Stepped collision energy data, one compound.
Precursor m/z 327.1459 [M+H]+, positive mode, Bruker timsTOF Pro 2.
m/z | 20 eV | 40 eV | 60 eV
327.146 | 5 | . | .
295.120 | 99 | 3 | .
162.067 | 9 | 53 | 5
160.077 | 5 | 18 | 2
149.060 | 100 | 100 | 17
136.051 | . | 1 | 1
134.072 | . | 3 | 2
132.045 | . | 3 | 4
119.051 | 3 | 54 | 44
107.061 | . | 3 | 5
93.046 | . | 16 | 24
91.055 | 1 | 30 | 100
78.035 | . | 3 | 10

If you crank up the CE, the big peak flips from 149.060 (C9H9O2+) to 91.055 (C7H7+).
Fragments	295.120 C16H15N4O2+; 162.067 C8H8N3O+; 160.077 C10H10NO+; 149.060 C9H9O2+; 119.051 C8H7O+; 91.055 C7H7+
Formula	C17H18N4O3
Smiles	COCc1ccccc1C(=O)NCCn1nc2ccccn2c1=O
